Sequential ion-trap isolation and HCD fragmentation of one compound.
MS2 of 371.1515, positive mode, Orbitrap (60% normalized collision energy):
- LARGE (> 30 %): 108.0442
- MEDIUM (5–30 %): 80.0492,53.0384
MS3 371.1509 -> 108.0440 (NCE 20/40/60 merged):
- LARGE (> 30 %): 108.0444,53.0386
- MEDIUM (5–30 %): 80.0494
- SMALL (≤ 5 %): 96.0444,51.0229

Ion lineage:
C19H20FN4O3+ -(C13H14FN3O2)-> C6H6NO+
Question: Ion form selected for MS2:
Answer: [M+H]+
Question: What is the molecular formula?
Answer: C19H19FN4O3
Question: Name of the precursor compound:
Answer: 6-fluoro-3-(1-(1-methyl-1H-pyrrole-2-carbonyl)piperidin-4-yl)quinazoline-2,4(1H,3H)-dione
Question: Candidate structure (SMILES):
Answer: C1CN(C(=O)c2cccn2C)CCC1n1c(=O)[nH]c2ccc(F)cc2c1=O
